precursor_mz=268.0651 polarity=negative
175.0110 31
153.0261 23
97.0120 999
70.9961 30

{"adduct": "[M-H]-", "formula": "C12H15NO4S", "fragments": "175.0110 C9H5NOS-; 97.0120 C5H5S-", "rdbe": "6", "smiles": "Cc1cscc1C(=O)N1CCC(O)(C(=O)O)CC1", "instrument": "Bruker timsTOF Pro 2", "collision_energy": "60 eV", "ccs": "163.2"}
